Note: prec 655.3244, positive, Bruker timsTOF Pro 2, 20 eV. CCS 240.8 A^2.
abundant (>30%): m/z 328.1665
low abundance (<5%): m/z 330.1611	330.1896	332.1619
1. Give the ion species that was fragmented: [2M+H]+
2. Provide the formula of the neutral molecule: C18H21N3O3
3. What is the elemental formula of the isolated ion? C36H43N6O6+
